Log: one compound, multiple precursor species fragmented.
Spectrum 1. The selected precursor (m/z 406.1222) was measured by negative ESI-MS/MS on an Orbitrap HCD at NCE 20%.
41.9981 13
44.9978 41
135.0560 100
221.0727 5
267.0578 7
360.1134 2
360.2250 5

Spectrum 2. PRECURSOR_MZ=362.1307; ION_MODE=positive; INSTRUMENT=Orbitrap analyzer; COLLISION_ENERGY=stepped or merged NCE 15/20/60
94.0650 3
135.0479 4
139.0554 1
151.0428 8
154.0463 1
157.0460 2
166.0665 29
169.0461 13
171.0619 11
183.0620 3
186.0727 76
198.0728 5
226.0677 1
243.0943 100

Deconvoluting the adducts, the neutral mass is 361.1240 from 406.1222 as [M+HCOO]-, 361.1234 from 362.1307 as [M+H]+.
formula	C18H17F2N3O3
fragments	from the [M+H]+ precursor, 243.0943 C11H13F2N2O2+; 186.0727 C9H10F2NO+; 171.0619 C9H9F2O+; 169.0461 C9H7F2O+; 166.0665 C9H9FNO+
smiles	COc1cc(F)c(C2CNC(=O)C2NC(=O)Nc2ccccc2)c(F)c1
